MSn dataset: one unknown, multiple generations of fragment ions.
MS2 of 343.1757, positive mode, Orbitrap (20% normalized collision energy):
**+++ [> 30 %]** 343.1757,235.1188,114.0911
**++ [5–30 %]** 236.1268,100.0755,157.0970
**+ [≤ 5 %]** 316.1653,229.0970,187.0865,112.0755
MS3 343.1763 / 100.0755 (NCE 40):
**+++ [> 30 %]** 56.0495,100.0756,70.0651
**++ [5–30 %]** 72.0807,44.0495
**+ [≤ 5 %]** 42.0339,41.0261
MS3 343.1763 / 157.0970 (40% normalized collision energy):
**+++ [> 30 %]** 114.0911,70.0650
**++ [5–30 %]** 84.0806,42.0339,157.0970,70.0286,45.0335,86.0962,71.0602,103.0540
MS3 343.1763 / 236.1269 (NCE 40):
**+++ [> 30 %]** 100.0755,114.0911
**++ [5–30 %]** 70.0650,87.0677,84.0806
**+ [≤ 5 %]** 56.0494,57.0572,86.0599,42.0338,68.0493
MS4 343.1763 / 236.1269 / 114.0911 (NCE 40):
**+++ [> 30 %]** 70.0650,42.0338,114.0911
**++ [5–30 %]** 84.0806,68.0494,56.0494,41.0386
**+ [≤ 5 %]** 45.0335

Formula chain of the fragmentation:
C18H23N4O3+, minus C13H13N3O2 gives C5H10NO+
Ionized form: [M+H]+
Which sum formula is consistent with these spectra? C18H22N4O3
Inferred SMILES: Cc1ccccc1OCc1nc(C#N)c(NCCN2CCOCC2)o1
